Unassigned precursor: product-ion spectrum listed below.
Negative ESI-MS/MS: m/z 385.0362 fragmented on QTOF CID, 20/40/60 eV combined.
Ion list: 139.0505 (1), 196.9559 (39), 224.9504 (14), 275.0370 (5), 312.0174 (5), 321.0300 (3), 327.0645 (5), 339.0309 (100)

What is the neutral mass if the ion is [M+HCOO]-? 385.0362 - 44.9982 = 340.0380 Da.
Formula: C15H14Cl2N2O3, -0.4 ppm, RDBE 9 (one of 134 candidates at 10 ppm).
Reading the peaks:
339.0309 C15H13Cl2N2O3-, loss of formic acid from the adduct (CH2O2)
312.0174 C14H12Cl2NO3-, loss of C2H3NO2
224.9504 C10H3Cl2O2-, loss of C6H12N2O3
196.9559 C9H3Cl2O-, loss of C7H12N2O4
Our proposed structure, NC(=O)C1CCCN1C(=O)Cc1coc2c(Cl)c(Cl)ccc12, matches the formula C15H14Cl2N2O3.
